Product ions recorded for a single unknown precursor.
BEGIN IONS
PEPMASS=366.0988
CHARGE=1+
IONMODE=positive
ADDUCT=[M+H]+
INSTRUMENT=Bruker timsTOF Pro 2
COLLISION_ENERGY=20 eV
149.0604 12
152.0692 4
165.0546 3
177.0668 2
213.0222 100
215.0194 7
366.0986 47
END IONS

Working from [M+H]+: M = 366.0988 - 1.0073 = 365.0915 Da.
Formula: C15H18F3NO4S, +1.8 ppm, RDBE 6 (one of 114 candidates at 10 ppm).
Consistent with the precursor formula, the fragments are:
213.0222 C9H9O4S+, loss of C6H10F3N
152.0692 C6H9F3N+, loss of C9H10O4S
ID: O=S(=O)(c1ccc2c(c1)OCCCO2)N1CCCC(C(F)(F)F)C1  FORMULA: C15H18F3NO4S
